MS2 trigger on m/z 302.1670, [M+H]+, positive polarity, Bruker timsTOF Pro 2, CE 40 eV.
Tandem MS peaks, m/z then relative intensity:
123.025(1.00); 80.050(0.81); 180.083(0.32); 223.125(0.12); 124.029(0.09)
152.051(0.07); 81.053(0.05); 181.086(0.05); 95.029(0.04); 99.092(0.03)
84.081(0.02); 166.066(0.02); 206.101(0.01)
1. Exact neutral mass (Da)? 301.1590
2. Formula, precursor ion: C17H21FN3O+
3. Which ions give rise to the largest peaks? 223.125 C12H16FN2O+, 180.083 C10H11FNO+, 152.051 C8H7FNO+, 123.025 C7H4FO+, 95.029 C6H4F+, 80.050 C5H6N+
4. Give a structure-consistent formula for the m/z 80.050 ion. C5H6N+
5. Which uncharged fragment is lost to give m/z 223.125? C5H5N
6. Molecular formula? C17H20FN3O
7. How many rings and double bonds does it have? 9
8. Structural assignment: O=C(c1ccccc1F)N1CCCN(Cc2cc[nH]c2)CC1
